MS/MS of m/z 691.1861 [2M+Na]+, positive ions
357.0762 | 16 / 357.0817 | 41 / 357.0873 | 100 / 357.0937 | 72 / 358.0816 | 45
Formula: C16H18N2O4S
Rdbe: 9
Instrument: Bruker timsTOF Pro 2
Collision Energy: 20 eV
Ccs: 245.8
